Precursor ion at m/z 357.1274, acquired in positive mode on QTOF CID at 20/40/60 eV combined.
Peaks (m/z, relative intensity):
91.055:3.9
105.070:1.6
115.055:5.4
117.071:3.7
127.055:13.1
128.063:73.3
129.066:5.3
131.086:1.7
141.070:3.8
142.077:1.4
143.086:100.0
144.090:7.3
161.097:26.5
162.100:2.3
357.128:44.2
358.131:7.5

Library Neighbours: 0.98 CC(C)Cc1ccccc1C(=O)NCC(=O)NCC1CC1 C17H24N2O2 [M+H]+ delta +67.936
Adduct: [M+H]+
Formula: C19H20N2O3S
Smiles: c1(-c2ccccc2CC(C)C)nc(-c2ccc(S(C)(=O)=O)cc2)no1
Name: 3-(4-methanesulfonylphenyl)-5-[2-(2-methylpropyl)phenyl]-1,2,4-oxadiazole
